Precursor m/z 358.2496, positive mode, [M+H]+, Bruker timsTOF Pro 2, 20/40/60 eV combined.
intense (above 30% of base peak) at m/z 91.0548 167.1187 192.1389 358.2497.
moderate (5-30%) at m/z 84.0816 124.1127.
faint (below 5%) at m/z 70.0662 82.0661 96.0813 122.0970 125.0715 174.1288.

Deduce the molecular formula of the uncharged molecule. C21H31N3O2. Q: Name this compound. 4-(benzyloxy)-N-(1-cyclopropylpiperidin-4-yl)piperidine-1-carboxamide. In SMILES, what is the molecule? O=C(NC1CCN(C2CC2)CC1)N1CCC(OCc2ccccc2)CC1.
